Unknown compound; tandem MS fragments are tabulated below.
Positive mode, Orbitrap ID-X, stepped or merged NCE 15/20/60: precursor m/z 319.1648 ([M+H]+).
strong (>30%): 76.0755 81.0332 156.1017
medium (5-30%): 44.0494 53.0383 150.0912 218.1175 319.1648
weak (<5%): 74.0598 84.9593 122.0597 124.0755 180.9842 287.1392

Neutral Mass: 318.1580
Fragments: 156.1017 C8H14NO2+; 81.0332 C5H5O+; 76.0755 C3H10NO+; 53.0383 C4H5+; 44.0494 C2H6N+
Formula: C17H22N2O4
Smiles: C(c1ccoc1)N(CCOC)C(=O)Nc1ccc(OCC)cc1
